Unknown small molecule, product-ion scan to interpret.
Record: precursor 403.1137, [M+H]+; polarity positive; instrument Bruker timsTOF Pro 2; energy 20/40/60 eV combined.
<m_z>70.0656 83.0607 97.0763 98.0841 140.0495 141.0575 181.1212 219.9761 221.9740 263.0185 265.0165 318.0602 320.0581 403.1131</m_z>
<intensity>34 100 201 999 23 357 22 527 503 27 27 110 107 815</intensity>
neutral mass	402.1055
fragments	219.9761 C10H7BrN+, 141.0575 C10H7N+, 98.0841 C5H10N2+
formula	C19H23BrN4O
rdbe	10
smiles	Brc1cc(CN2CCN(CC(=O)NC3CC3)CC2)c2ncccc2c1
